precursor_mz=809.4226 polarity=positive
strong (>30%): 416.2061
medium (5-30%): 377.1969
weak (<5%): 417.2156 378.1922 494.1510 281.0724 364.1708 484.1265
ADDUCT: [2M+Na]+
FORMULA: C22H27N5O2
FRAGMENTS: 416.2061 C22H27N5NaO2+, 377.1969 C22H25N4O2+
GROUPS: amide; benzene ring; pyrazole; pyrimidine
SMILES: c1cc(CC)c(NC(=O)CCc2c(C)nc3c(C(N)=O)cnn3c2C)c(CC)c1
INSTRUMENT: Bruker timsTOF Pro 2
COLLISION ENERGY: 40 eV
CCS: 268.8
